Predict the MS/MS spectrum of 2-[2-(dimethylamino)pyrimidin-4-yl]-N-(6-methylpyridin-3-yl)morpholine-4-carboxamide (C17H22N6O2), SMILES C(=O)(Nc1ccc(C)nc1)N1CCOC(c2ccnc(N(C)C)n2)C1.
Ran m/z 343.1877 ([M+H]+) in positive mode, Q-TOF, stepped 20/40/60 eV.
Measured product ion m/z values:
[119.0247, 2] [C6H3N2O+]
[124.0878, 2] [C6H10N3+]
[135.0564, 100] [C7H7N2O+]
[136.0889, 3] [C7H10N3+]
[138.1036, 10] [C7H12N3+]
[154.0982, 2] [C7H12N3O+]
[209.1406, 58] [C10H17N4O+]
CCS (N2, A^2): 179.8
